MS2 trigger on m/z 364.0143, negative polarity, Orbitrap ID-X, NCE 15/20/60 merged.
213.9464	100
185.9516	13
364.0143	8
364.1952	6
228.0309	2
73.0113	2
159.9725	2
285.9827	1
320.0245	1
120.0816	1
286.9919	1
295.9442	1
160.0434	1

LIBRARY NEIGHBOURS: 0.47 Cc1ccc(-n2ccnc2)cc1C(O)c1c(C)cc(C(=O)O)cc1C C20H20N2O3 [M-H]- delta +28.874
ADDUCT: [M-H]-
FORMULA: C17H13Cl2NO4
PRECURSOR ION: C17H12Cl2NO4-
FRAGMENTS: 213.9464 C8H2Cl2NO2-, 185.9516 C7H2Cl2NO-
SMILES: C1(O)(CC(=O)c2ccc(OC)cc2)C(=O)Nc2c(Cl)ccc(Cl)c21
NAME: YK-4-279
